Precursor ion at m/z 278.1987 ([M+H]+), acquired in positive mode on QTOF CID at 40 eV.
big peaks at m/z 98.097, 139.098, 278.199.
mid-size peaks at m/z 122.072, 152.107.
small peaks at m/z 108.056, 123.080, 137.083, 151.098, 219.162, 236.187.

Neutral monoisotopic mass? 277.1903
Write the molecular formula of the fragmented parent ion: C14H24N5O+
Major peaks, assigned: 236.187 C12H22N5+, 151.098 C7H11N4+, 139.098 C6H11N4+, 122.072 C6H8N3+, 98.097 C6H12N+
m/z 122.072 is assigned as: C6H8N3+
Losses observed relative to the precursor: C2H2O (ketene) to 236.187
Formula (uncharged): C14H23N5O
Ring/double-bond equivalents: 6
Anyone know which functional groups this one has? amide, aniline nitrogen, piperidine, pyrimidine
Which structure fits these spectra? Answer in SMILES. CC(=O)N1CCC(CNc2ccnc(N(C)C)n2)CC1
